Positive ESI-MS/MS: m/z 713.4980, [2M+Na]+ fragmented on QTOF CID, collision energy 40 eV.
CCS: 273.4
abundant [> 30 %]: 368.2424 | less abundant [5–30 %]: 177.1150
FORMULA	C19H31N5O
FRAGMENTS	368.2424 C19H31N5NaO+; 177.1150 C9H13N4+
SMILES	O=C(Cn1cc(C2CC2)nn1)N1CCCN(CC2CCCCC2)CC1
